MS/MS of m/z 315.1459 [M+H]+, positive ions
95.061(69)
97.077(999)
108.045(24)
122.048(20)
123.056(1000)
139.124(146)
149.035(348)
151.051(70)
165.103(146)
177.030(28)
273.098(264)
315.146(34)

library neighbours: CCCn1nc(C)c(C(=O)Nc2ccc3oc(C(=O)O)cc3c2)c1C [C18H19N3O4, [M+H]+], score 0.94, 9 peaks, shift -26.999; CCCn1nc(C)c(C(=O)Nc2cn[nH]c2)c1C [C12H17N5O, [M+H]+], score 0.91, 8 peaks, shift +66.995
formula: C16H18N4O3
precursor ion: C16H19N4O3+
smiles: CCCn1nc(C)c(C(=O)Nc2ccc3oc(=O)[nH]c3c2)c1C
instrument: Bruker timsTOF Pro 2
collision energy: 40 eV
ccs: 184.4
